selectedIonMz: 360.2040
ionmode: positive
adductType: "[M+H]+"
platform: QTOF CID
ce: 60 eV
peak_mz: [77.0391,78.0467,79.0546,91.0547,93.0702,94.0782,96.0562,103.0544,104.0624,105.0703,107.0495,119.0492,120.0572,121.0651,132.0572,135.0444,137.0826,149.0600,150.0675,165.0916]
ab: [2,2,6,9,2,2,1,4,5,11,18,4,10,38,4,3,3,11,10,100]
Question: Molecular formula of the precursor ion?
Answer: C18H26N5O3+
Question: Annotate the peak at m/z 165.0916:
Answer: C10H13O2+
Question: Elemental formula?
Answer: C18H25N5O3
Question: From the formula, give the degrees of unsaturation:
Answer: 9
Question: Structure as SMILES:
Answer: COc1cc(C)c(CN(C)C(=O)C2Cn3c(C)nnc3CN2)cc1OC
